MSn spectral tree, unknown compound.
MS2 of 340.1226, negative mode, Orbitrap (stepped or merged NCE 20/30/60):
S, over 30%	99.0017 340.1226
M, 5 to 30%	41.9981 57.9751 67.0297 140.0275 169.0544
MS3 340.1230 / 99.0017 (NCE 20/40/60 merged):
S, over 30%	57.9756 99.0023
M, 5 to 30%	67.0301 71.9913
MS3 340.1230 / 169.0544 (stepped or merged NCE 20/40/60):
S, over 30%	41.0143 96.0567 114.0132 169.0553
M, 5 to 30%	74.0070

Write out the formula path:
C17H18N5OS-, minus C14H15N3O gives C3H3N2S-
C17H18N5OS-, minus C11H9NO gives C6H9N4S-
Question: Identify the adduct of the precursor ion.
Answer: [M-H]-
Question: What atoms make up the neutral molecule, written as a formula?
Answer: C17H19N5OS
Question: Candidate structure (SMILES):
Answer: Cc1nnc(N2CC(NC(=O)Cc3cn(C)c4ccccc34)C2)s1
